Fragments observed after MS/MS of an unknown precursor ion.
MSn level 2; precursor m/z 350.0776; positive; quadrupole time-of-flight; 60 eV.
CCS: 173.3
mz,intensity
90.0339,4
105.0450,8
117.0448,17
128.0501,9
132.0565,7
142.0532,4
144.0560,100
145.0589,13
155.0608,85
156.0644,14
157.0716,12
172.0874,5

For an [M+H]+ ion, the uncharged species has mass 350.0776 - 1.0073 = 349.0703 Da.
Even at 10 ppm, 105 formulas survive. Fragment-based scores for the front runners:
C9H13F2N9S2 0.0 ppm, 100%
C11H11N9O3S -0.7 ppm, 100%
C18H11N3O5 +1.3 ppm, 100%
C16H13F2N3O2S +1.9 ppm, 100%
C15H12FN3O6 -2.0 ppm, 100%
Same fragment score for C16H13F2N3O2S and C18H11N3O5; reported formula C16H13F2N3O2S (error +1.9 ppm, RDBE 11).
Key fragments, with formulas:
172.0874 C10H10N3+, loss of C6H4F2O2S
155.0608 C10H7N2+, loss of C6H7F2NO2S
144.0560 C8H6N3+, loss of C8H8F2O2S
117.0448 C7H5N2+, loss of C9H9F2NO2S
Structure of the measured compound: N-[5-cyano-2-(cyclopropylamino)phenyl]-2,6-difluorobenzene-1-sulfonamide, C16H13F2N3O2S, N#Cc1ccc(NC2CC2)c(NS(=O)(=O)c2c(F)cccc2F)c1.
